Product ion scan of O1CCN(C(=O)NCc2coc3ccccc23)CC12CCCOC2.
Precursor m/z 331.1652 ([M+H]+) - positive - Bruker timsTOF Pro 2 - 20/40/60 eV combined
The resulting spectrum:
# m/z,intensità,assegnazione
74.061,160,C3H8NO+
77.039,66,C6H5+
79.055,28,C6H7+
94.065,25,C6H8N+
96.081,21,C6H10N+
97.065,320,C6H9O+
103.055,147,C8H7+
114.092,149,C6H12NO+
131.050,999,C9H7O+
140.107,25,C8H14NO+
158.118,442,C8H16NO2+
184.097,728,C9H14NO3+
199.108,22,C9H15N2O3+
213.124,354,C10H17N2O3+
331.166,396,C18H23N2O4+
CCS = 172.7
